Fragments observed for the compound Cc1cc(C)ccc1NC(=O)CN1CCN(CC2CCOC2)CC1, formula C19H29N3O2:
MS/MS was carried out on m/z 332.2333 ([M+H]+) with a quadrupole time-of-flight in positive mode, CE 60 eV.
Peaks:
strong (>30%): 98.084 70.065
medium (5-30%): 168.125 113.108 111.092 97.076 83.061 82.065
weak (<5%): 153.139 124.100 110.097 83.049
Ion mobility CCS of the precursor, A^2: 186.8
